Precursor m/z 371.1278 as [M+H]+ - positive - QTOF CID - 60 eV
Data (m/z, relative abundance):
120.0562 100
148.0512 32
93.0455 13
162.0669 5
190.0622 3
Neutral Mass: 370.1197
Precursor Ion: C19H20ClN4O2+
Fragments: 162.0669 C8H8N3O+; 148.0512 C7H6N3O+; 120.0562 C6H6N3+; 93.0455 C5H5N2+
Formula: C19H19ClN4O2
Rdbe: 12
Groups: amide, benzene ring, pyrazole, aryl chloride
Smiles: Cc1oc(-c2cnn(C)c2)nc1C(=O)N1CC(C)(C)c2c(Cl)cccc21
Name: 4-chloro-3,3-dimethyl-1-[5-methyl-2-(1-methyl-1H-pyrazol-4-yl)-1,3-oxazole-4-carbonyl]-2,3-dihydro-1H-indole
